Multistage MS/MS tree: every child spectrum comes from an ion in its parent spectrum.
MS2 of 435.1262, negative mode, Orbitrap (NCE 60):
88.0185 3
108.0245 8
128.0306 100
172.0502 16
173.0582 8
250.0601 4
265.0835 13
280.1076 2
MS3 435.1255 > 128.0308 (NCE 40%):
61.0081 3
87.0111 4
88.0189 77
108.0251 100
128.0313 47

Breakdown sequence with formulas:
C23H17F2N4O3- -(C17H13N3O3)-> C6H4F2N-
Adduct	[M-H]-
Formula	C23H18F2N4O3
Smiles	COc1ccc(-n2c(C)nc3ccc(NC(=O)Nc4cc(F)ccc4F)cc3c2=O)cc1
Name	1-(2,5-Difluorophenyl)-3-(3-(4-methoxyphenyl)-2-methyl-4-oxo-3,4-dihydroquinazolin-6-yl)urea
